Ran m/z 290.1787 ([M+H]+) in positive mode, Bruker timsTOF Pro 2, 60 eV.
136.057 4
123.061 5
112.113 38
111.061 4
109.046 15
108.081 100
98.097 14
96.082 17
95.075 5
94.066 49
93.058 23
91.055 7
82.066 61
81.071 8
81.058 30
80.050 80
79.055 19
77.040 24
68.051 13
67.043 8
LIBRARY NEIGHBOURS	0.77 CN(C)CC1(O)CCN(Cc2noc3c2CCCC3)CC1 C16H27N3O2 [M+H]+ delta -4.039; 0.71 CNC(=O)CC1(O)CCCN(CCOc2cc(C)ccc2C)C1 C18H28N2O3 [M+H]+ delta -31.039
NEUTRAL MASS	289.1703
FORMULA	C15H20FN5
FRAGMENTS	112.113 C7H14N+; 96.082 C6H10N+; 82.066 C5H8N+; 79.055 C6H7+; 77.040 C6H5+
DIAGNOSTIC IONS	109.046 = fluorobenzyl, 77.040 = phenyl
SMILES	c1(F)ccc(-c2nnn(CCC3CCNCC3)n2)cc1C
